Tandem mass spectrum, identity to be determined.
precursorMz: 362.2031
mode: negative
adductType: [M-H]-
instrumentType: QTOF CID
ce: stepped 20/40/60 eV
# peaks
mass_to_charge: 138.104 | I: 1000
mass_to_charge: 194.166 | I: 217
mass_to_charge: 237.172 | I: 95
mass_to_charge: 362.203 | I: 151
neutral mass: 363.2093
formula: C18H29N5OS
groups: urea, pyrazole, thiazole
smiles: CC(CNC(=O)Nc1cc(C(C)(C)C)nn1C(C)(C)C)c1nccs1
